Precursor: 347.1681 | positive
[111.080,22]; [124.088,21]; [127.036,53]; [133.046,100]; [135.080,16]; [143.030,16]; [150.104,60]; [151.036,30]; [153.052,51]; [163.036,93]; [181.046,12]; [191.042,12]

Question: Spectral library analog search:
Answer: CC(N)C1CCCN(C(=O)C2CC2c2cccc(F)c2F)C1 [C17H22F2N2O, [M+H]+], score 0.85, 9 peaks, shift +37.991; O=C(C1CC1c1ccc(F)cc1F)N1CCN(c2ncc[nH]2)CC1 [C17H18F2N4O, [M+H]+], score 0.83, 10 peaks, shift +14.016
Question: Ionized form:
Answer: [M+H]+
Question: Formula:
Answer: C18H20F2N4O
Question: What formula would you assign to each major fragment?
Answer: 163.036 C10H5F2+, 153.052 C9H7F2+, 127.036 C7H5F2+
Question: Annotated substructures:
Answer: amide, benzene ring, aryl fluoride
Question: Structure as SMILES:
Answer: CCc1nc2n(n1)CC(NC(=O)C1CC1c1ccc(F)c(F)c1)CC2
Question: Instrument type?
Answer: Bruker timsTOF Pro 2
Question: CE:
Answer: 60 eV
Question: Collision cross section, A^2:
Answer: 189.4
